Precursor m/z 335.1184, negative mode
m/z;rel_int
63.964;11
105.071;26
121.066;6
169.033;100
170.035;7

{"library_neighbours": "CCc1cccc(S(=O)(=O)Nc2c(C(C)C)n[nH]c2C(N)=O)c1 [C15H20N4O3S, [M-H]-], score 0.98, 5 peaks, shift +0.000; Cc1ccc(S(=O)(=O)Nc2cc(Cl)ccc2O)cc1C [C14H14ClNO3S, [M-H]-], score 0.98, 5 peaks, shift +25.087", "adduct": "[M-H]-", "neutral_mass": "336.1256", "formula": "C15H20N4O3S", "fragments": "169.033 C8H9O2S-, 105.071 C8H9-, 63.964 O2S-", "groups": "amide; sulfonamide; benzene ring; pyrazole", "smiles": "Cc1ccc(S(=O)(=O)Nc2c(C(C)C)n[nH]c2C(N)=O)cc1C", "instrument": "Bruker timsTOF Pro 2", "collision_energy": "40 eV", "ccs": "176.1"}
